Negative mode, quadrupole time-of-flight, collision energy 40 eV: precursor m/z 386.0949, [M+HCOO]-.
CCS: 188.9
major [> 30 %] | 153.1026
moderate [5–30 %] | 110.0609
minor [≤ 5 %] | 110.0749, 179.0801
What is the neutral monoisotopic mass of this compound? 341.0965
Which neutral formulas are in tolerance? C15H20ClN3O2S (+0.6 ppm), C13H13F6N3O (+1.2 ppm), C24H11N3 (+4.1 ppm), C11H20ClN3O7 (-6.7 ppm); 82 CHNOPSFCl formulas within 10 ppm
Which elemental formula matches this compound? C15H20ClN3O2S
Give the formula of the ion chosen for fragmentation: C16H21ClN3O4S-
Ring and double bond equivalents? 7
Proposed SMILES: NC(=O)C12CCCC1CN(C(=O)NCCc1ccc(Cl)s1)C2
